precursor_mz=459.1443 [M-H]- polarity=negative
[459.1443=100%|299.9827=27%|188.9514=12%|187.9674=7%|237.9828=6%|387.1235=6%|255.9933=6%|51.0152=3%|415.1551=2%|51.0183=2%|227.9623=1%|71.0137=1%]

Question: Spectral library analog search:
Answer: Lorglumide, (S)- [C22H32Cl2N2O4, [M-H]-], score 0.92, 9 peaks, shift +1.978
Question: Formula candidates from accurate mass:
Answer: C18H34FO6PS2 (-0.6 ppm), C21H30Cl2N2O5 (-3.5 ppm), C15H27F2N4O8P (-4.1 ppm); 150 CHNOPSFCl formulas within 5 ppm
Question: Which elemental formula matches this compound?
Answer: C21H30Cl2N2O5
Question: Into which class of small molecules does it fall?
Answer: Carboxylic acids and derivatives / Amino acids, peptides, and analogues
Question: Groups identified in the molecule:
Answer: carboxylic acid, amide, methoxy, benzene ring, aryl chloride
Question: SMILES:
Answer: CCCCCN(CCCOC)C(=O)C(CCC(=O)O)NC(=O)c1ccc(Cl)c(Cl)c1
Question: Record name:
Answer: Loxiglumide
Question: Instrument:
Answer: Orbitrap ID-X
Question: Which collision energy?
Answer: NCE 20%
